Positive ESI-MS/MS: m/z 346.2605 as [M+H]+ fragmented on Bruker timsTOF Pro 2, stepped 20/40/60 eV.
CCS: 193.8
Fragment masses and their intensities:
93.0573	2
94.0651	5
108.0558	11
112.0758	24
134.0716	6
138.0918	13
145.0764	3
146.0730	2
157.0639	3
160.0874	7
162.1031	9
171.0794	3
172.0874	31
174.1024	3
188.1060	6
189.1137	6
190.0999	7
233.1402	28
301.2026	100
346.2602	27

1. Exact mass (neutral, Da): 345.2529
2. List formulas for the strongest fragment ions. 301.2026 C17H25N4O+; 233.1402 C12H17N4O+; 172.0874 C10H10N3+
3. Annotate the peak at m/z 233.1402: C12H17N4O+
4. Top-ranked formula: C19H31N5O
5. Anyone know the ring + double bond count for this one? 7
6. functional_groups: amide; tertiary amine; aniline nitrogen; piperidine; pyrimidine
7. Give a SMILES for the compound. CN(C)CCN(C(=O)C1CCN(c2ncccn2)CC1)C1CCCC1
